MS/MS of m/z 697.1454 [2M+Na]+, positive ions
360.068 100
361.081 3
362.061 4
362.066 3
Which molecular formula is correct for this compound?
C16H16FNO4S
Ion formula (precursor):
C32H32F2N2NaO8S2+
MS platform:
Bruker timsTOF Pro 2
Which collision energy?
40 eV
CCS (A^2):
252.2
